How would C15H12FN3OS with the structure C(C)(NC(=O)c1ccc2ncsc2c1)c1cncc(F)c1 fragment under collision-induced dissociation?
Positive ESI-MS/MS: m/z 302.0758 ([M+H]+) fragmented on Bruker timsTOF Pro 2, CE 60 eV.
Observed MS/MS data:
m=90.0342 i=9 [C6H4N+]
m=96.0246 i=2 [C5H3FN+]
m=98.0405 i=11 [C5H5FN+]
m=106.9953 i=9
m=124.0562 i=7 [C7H7FN+]
m=125.0515 i=3 [C6H6FN2+]
m=134.0067 i=100
m=136.0077 i=7
m=162.0016 i=22 [C8H4NOS+]
m=162.0135 i=3
CCS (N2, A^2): 175.9
